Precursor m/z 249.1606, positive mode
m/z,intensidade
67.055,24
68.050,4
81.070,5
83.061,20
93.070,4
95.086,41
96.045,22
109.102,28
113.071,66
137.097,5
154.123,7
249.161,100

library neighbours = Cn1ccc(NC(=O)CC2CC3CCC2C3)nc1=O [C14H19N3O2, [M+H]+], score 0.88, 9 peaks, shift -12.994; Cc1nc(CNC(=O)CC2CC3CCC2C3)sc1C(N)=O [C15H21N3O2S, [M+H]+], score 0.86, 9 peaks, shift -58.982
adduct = [M+H]+
candidate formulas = C7H20N8S (+0.6 ppm), C11H21FN2O3 (-1.2 ppm), C14H20N2O2 (+3.4 ppm), C9H21ClN6 (+6.9 ppm); 7 CHNOPSFCl formulas within 10 ppm
formula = C14H20N2O2
smiles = C1CC(c2noc(CC3CC4CCC3C4)n2)CO1
instrument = Bruker timsTOF Pro 2
collision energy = 20/40/60 eV combined
ccs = 158.6
